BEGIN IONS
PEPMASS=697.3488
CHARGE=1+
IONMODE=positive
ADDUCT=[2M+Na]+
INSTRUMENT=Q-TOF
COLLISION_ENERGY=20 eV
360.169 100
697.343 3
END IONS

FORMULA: C20H23N3O2
